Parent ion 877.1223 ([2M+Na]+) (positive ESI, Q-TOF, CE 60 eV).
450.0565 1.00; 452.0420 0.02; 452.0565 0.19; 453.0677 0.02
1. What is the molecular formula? C20H17N3O4S2
2. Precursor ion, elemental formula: C40H34N6NaO8S4+
